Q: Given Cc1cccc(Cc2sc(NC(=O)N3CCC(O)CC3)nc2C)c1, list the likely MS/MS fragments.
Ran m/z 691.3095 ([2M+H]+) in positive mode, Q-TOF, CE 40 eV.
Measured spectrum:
pico 102.0910 intens. 7; pico 128.0690 intens. 3; pico 245.0712 intens. 6; pico 245.0756 intens. 5; pico 346.1584 intens. 100
Ion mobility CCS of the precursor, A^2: 259.0
